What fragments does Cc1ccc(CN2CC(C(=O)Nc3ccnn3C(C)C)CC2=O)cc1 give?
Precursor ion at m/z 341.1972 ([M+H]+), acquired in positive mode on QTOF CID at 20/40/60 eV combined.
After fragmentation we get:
77.039 / 6 (C6H5+) | 79.055 / 6 (C6H7+) | 103.055 / 6 (C8H7+) | 105.070 / 100 (C8H9+) | 134.097 / 4 (C9H12N+) | 138.067 / 3 (C6H8N3O+) | 166.062 / 4 (C7H8N3O2+) | 299.151 / 15 (C16H19N4O2+) | 341.198 / 27 (C19H25N4O2+)
Collision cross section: 176.6
